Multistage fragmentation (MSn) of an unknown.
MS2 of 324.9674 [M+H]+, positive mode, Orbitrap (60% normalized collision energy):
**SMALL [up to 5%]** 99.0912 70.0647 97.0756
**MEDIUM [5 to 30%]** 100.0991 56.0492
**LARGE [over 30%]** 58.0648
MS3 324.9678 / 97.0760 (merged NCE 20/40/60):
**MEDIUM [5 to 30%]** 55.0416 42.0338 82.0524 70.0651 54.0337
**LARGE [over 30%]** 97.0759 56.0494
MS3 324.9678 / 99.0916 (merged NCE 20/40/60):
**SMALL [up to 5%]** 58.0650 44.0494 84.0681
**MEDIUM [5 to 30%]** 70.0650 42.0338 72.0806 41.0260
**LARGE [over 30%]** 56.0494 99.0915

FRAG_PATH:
C9H14BrN2O2S2+, minus C4H5BrO2S2 gives C5H9N2+
C9H14BrN2O2S2+, minus C4H3BrO2S2 gives C5H11N2+
1. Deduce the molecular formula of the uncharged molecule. C9H13BrN2O2S2
2. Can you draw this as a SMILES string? CN1CCN(S(=O)(=O)c2ccc(Br)s2)CC1
3. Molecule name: 1-[(5-bromo-2-thienyl)sulfonyl]-4-methylpiperazine
